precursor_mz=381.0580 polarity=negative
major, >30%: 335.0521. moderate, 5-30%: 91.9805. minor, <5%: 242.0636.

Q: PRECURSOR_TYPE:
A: [M+HCOO]-
Q: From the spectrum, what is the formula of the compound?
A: C15H16N2O3S2
Q: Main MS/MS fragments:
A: 335.0521 C15H15N2O3S2-; 242.0636 C14H12NOS-; 91.9805 CH2NO2S-
Q: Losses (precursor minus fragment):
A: CH2O2 (formic acid from the adduct) to 335.0521
Q: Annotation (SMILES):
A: CNS(=O)(=O)c1csc(C(=O)N2CCc3cccc(C)c32)c1
Q: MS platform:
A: Orbitrap ID-X
Q: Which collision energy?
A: 20% (normalized)
